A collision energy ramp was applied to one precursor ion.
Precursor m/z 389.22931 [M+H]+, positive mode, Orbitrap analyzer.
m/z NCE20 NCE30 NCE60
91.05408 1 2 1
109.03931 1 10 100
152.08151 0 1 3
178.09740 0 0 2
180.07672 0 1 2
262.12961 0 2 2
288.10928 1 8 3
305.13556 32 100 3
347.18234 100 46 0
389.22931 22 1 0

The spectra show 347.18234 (C16H23N6O3+) as the strongest signal at low energy, with 109.03931 (C5H5N2O+) taking its place at high energy.
- Main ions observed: 347.18234 C16H23N6O3+, 305.13556 C13H17N6O3+, 109.03931 C5H5N2O+
- From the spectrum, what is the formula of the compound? C19H28N6O3
- Enter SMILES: CC(C)n1c(N2CCN(C(=O)c3ccnn3C)CC2)cc(=O)n(C(C)C)c1=O
